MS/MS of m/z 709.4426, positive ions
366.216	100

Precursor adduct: [2M+Na]+
Exact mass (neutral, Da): 343.2260
Neutral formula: C20H29N3O2
Annotate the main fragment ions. 366.216 C20H29N3NaO2+
Which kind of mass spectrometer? Bruker timsTOF Pro 2
CE: 40 eV
Collision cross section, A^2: 255.2
